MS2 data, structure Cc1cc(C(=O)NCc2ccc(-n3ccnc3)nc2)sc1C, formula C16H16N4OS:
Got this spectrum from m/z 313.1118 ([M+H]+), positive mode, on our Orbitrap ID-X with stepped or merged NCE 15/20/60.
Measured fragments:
(67.054,48)
(131.060,146)
(138.037,236)
(139.021,523)
(158.071,191)
(159.079,170)
(201.077,34)
(313.112,999)
